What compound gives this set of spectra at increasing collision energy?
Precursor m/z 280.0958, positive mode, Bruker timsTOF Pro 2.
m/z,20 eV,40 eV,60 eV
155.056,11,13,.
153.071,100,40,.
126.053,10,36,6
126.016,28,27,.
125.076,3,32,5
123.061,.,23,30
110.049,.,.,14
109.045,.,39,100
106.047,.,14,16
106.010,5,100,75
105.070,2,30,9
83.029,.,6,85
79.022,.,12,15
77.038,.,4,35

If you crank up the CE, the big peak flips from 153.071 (C9H10FO+) to 109.045 (C7H6F+).
adduct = [M+H]+
formula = C12H13F4NO2
name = 2-(2-fluoro-5-methylphenoxy)-N-(2,2,2-trifluoroethyl)propanamide
smiles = Cc1ccc(F)c(OC(C)C(=O)NCC(F)(F)F)c1
